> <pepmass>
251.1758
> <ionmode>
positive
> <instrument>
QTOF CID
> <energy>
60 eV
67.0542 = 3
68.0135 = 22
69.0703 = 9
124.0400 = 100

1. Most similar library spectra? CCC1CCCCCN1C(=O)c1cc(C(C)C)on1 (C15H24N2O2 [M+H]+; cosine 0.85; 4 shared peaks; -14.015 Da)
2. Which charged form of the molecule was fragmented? [M+H]+
3. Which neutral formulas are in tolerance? C7H22N8S (-1.2 ppm), C14H22N2O2 (+1.6 ppm), C11H23FN2O3 (-3.0 ppm), C7H19FN8O (+7.7 ppm); 7 CHNOPSFCl formulas within 10 ppm
4. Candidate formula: C14H22N2O2
5. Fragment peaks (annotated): 124.0400 C6H6NO2+, 69.0703 C5H9+, 68.0135 C3H2NO+
6. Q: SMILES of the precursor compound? CCc1ocnc1C(=O)NC1CCCC(C)CC1
